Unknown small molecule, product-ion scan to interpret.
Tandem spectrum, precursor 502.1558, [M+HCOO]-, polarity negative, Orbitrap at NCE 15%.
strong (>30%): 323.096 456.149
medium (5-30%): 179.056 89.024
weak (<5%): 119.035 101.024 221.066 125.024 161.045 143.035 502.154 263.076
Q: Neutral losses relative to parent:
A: CH2O2 (formic acid from the adduct) to 456.149
Q: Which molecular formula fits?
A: C20H27NO11
Q: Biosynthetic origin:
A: Amino acids and Peptides / Amino acid glycosides
Q: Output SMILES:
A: N#CC(OC1OC(COC2OC(CO)C(O)C(O)C2O)C(O)C(O)C1O)c1ccccc1
Q: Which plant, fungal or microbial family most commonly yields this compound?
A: Rosaceae
